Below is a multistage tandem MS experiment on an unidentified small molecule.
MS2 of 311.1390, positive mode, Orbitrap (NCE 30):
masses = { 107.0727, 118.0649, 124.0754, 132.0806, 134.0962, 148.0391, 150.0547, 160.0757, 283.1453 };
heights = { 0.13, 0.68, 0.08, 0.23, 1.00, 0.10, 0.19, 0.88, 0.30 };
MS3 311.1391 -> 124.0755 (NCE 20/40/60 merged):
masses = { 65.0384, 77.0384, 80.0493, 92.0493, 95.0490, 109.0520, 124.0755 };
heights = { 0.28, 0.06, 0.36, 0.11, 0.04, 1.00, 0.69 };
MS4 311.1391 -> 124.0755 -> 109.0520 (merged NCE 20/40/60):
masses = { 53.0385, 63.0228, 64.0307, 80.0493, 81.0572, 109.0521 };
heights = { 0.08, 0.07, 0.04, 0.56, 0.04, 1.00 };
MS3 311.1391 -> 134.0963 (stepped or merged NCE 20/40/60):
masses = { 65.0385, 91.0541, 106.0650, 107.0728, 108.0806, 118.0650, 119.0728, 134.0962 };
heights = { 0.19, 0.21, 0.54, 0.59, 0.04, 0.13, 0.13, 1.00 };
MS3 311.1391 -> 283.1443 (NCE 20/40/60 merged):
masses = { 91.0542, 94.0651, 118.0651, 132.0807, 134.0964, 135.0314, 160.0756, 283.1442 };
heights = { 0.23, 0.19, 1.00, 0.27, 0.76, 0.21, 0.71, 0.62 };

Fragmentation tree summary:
C18H19N2O3+ -(C11H9NO2)-> C7H10NO+ -(CH3)-> C6H7NO+
C18H19N2O3+ -(C9H7NO3)-> C9H12N+
C18H19N2O3+ -(CO)-> C17H19N2O2+
ADDUCT: [M+H]+
FORMULA: C18H18N2O3
SMILES: COc1ccccc1N1C(=O)CC(Nc2ccc(C)cc2)C1=O
